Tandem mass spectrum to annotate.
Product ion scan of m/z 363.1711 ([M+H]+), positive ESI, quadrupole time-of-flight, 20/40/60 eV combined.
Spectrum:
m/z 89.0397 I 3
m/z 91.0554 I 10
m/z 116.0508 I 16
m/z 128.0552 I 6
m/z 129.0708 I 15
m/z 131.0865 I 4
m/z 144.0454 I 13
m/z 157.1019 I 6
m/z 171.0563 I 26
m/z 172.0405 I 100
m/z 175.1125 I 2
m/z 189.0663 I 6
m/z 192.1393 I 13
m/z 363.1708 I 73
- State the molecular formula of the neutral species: C22H22N2O3
- Putative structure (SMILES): O=C(NCC1(c2ccccc2)CCOCC1)c1c[nH]c2ccccc2c1=O
